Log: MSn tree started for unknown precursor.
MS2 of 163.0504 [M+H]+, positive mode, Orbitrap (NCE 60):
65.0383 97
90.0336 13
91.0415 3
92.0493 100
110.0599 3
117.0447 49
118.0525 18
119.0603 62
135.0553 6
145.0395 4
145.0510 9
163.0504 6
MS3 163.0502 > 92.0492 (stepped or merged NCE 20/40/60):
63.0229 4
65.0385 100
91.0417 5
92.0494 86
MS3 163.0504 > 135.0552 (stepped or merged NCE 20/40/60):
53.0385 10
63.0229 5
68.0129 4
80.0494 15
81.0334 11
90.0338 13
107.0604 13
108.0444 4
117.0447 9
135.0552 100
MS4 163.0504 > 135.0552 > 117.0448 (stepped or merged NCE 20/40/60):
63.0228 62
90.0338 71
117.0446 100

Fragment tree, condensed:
C8H7N2O2+ -(CO)-> C7H7N2O+ -(H2O)-> C7H5N2+
Assigned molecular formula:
C8H6N2O2
Structure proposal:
O=C(O)c1ccc2nc[nH]c2c1
